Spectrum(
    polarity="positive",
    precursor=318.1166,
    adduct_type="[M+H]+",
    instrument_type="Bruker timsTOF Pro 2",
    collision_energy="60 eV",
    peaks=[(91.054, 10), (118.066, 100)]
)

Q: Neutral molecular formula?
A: C17H19NO3S
Q: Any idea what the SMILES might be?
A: CCOc1ccc(S(=O)(=O)N2CCc3ccccc32)cc1C
Q: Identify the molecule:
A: 1-(4-ethoxy-3-methylbenzenesulfonyl)-2,3-dihydro-1H-indole
